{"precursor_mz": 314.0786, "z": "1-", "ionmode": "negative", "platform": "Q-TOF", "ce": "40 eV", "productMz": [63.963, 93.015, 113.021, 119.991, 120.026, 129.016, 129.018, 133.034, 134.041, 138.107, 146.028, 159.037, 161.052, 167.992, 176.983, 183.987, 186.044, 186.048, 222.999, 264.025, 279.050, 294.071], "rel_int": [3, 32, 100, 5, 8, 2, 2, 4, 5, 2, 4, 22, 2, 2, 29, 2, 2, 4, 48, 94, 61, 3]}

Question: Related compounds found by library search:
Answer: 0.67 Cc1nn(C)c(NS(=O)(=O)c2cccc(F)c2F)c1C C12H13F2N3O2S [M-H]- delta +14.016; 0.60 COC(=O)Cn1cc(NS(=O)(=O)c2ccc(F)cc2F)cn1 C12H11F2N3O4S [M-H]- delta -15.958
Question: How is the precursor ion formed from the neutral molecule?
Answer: [M-H]-
Question: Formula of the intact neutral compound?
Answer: C13H15F2N3O2S
Question: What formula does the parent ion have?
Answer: C13H14F2N3O2S-
Question: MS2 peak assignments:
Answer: 279.050 C12H10FN3O2S-; 264.025 C11H7FN3O2S-; 113.021 C6H3F2-
Question: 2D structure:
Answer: CC(C)c1nn(C)cc1NS(=O)(=O)c1ccc(F)cc1F
